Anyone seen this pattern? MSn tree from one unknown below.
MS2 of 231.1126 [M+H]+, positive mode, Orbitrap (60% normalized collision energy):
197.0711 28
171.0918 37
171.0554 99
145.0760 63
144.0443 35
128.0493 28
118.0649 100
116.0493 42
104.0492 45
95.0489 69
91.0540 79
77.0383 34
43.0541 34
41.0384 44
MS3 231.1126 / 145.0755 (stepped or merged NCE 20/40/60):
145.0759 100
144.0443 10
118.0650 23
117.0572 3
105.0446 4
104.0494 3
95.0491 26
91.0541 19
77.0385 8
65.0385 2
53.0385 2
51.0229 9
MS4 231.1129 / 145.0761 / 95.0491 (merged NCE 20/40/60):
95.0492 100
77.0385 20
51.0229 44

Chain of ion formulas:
C13H15N2O2+, minus C4H6O2 gives C9H9N2+
1. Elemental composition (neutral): C13H14N2O2
2. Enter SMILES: CC(C)c1nn(-c2ccccc2)cc1C(=O)O
3. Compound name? 1-phenyl-3-(propan-2-yl)-1H-pyrazole-4-carboxylic acid
